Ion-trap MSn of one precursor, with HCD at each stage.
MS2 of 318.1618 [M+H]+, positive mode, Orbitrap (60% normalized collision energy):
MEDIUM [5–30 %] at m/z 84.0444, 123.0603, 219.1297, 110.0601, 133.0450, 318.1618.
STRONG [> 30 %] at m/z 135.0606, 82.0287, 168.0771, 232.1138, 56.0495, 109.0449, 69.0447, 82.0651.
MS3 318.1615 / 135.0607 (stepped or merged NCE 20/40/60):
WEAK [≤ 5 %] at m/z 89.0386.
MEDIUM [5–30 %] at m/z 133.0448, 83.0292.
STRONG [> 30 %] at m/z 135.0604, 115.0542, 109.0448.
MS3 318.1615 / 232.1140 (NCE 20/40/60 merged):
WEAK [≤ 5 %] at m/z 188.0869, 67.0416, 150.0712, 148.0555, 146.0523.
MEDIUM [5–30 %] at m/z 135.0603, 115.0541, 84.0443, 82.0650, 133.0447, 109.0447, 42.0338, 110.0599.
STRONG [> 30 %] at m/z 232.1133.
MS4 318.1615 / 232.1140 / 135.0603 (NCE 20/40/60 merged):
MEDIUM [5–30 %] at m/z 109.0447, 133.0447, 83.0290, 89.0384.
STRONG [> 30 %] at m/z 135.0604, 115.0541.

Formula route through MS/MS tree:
C17H21FN3O2+, minus C8H13N3O2 gives C9H8F+
Formula: C17H20FN3O2
Smiles: C1(c2cccc(F)c2)CCN(c2cc(=O)n(C)c(=O)n2C)CC1
